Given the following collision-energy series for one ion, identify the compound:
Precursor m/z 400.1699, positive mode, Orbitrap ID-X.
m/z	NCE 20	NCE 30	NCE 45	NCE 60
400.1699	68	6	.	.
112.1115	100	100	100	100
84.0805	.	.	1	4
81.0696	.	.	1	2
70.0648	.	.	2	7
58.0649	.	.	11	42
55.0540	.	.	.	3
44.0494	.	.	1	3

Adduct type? [M+H]+. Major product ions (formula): 112.1115 C7H14N+, 58.0649 C3H8N+. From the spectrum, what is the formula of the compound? C18H26FN3O4S. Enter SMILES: c1(S(=O)(=O)N2CCN(CC3CCCCN3C)CC2)cc(F)cc(C(=O)O)c1. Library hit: 3-fluoro-5-({4-[(1-methylpiperidin-2-yl)methyl]piperazin-1-yl}sulfonyl)benzoic acid.
